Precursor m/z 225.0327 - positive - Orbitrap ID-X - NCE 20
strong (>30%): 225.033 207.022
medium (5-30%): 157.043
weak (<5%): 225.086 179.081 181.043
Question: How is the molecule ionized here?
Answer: [M+H]+
Question: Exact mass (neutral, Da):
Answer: 224.0256
Question: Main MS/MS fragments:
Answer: 207.022 C9H7N2O2S+
Question: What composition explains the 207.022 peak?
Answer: C9H7N2O2S+
Question: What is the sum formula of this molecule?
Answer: C9H8N2O3S
Question: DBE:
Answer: 7
Question: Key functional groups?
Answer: carboxylic acid; thiazole; pyrimidine
Question: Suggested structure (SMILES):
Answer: Cc1sc2ncc(C(=O)O)c(=O)n2c1C
